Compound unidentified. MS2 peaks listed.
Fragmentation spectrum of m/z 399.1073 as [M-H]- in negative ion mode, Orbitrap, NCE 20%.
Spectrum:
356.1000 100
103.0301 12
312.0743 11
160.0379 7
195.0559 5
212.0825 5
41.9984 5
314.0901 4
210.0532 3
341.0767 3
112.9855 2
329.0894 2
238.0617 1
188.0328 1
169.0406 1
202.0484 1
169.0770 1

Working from [M-H]-: M = 399.1073 + 1.0073 = 400.1146 Da.
Elemental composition C20H15F3N4O2 (-0.3 ppm, RDBE 14), picked from 93 formulas within 5 ppm.
Interpreting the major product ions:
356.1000 C19H13F3N3O-, loss of isocyanic acid (CHNO)
312.0743 C17H9F3N3-, loss of C3H5NO2
195.0559 C12H7N2O-, loss of C8H7F3N2O
160.0379 C7H5F3N-, loss of C13H9N3O2
103.0301 C6H3N2-, loss of C14H11F3N2O2
Cleavage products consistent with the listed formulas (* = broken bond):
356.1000 *C(C(C(C)=O)=C(C)N(*)c1cccc(C(F)(F)F)c1)c1ccc(C#N)nc1
195.0559 *C(C)=C(C(C)=O)C(*)c1ccc(C#N)nc1
160.0379 *N(*)c1cccc(C(F)(F)F)c1
103.0301 *c1ccc(C#N)nc1
Is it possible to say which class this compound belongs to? Benzenoids > Benzene and substituted derivatives > Trifluoromethylbenzenes
Everything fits CC(=O)C1=C(C)N(c2cccc(C(F)(F)F)c2)C(=O)NC1c1ccc(C#N)nc1, a C20H15F3N4O2 molecule.
